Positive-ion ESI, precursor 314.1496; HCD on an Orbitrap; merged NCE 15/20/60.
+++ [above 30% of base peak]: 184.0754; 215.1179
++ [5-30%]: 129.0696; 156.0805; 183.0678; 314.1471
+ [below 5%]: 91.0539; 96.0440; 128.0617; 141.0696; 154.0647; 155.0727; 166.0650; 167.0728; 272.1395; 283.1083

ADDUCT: [M+H]+
NEUTRAL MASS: 313.1426
PRECURSOR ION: C17H20N3O3+
FRAGMENTS: 215.1179 C13H15N2O+, 184.0754 C12H10NO+, 183.0678 C12H9NO+, 166.0650 C12H8N+, 156.0805 C11H10N+
FORMULA: C17H19N3O3
RDBE: 10
GROUPS: amide; benzene ring; pyridine
SMILES: CC(=O)NCC(=O)N(C)Cc1cccnc1Oc1ccccc1
NAME: 2-ACETAMIDO-N-METHYL-N-[(2-PHENOXYPYRIDIN-3-YL)METHYL]ACETAMIDE
